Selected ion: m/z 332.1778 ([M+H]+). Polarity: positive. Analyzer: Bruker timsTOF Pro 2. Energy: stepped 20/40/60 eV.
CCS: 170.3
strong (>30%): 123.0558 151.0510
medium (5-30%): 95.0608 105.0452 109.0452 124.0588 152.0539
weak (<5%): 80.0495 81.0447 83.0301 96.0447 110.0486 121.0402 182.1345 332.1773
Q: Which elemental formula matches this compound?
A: C18H22FN3O2
Q: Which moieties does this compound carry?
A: amide, benzene ring, aryl fluoride
Q: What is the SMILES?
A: Cc1ccc(=O)n(CC(=O)NC(Cc2ccc(F)cc2)C(C)C)n1
Q: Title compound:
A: N-[1-(4-fluorophenyl)-3-methylbutan-2-yl]-2-(3-methyl-6-oxo-1,6-dihydropyridazin-1-yl)acetamide
